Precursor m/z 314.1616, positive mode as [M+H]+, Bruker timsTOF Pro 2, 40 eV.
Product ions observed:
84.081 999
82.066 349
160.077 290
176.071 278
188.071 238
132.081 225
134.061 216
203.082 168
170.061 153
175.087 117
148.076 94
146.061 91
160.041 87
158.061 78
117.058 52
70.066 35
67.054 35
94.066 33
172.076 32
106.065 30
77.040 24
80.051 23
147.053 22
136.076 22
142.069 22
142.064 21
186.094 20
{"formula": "C16H19N5O2", "groups": "amide; secondary amine; benzene ring; piperidine", "name": "N-(2,3-dihydro-1-benzofuran-5-yl)-1-(piperidin-4-yl)-1H-1,2,3-triazole-4-carboxamide", "smiles": "O=C(Nc1ccc2c(c1)CCO2)c1cn(C2CCNCC2)nn1"}
